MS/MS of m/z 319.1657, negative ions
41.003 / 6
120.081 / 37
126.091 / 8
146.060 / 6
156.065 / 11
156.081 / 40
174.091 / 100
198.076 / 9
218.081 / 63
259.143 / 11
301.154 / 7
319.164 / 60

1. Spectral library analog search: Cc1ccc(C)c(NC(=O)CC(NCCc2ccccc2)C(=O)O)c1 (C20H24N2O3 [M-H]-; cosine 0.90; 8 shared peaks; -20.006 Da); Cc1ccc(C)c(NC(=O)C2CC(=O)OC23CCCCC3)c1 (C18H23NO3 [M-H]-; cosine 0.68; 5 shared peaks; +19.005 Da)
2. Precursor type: [M-H]-
3. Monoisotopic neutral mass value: 320.1736
4. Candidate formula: C17H24N2O4
5. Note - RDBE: 7
6. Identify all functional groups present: carboxylic acid; amide; secondary amine; benzene ring
7. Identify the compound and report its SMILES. CCc1ccccc1NC(=O)CC(NCC1CCCO1)C(=O)O
8. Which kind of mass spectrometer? Orbitrap ID-X
9. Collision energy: merged NCE 20/30/60
